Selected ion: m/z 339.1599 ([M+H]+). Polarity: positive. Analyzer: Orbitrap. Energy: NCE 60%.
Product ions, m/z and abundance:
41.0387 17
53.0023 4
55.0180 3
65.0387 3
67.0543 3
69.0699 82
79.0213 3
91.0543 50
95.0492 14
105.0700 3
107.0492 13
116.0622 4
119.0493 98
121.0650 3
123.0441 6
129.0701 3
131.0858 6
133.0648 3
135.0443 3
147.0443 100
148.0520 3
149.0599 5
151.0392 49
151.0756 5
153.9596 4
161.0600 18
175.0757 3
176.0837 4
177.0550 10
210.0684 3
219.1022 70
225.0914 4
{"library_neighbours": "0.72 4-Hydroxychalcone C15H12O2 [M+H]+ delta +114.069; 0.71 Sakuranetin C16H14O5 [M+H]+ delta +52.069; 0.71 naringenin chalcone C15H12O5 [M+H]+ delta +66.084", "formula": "C21H22O4", "fragments": "219.1022 C13H15O3+; 147.0443 C9H7O2+; 119.0493 C8H7O+; 91.0543 C7H7+; 69.0699 C5H9+", "rdbe": "11", "class": "Flavans", "np_class": "Shikimates and Phenylpropanoids; Flavonoids", "smiles": "COc1cc2c(cc1CC=C(C)C)C(=O)CC(c1ccc(O)cc1)O2", "name": "Bavachinin", "reported_from": "Cullen corylifolium"}
